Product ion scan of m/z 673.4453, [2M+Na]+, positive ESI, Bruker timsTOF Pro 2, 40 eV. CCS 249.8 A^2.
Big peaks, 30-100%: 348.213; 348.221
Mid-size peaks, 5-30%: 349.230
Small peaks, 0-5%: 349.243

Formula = C16H28FN5O
